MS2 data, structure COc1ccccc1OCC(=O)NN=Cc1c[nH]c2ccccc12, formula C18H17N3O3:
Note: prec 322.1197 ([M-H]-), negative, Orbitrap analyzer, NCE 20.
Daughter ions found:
146.060=100 / 322.119=95 / 123.044=25 / 141.045=21 / 199.074=20 / 142.065=14 / 198.066=8 / 158.071=4 / 157.064=3 / 108.021=2
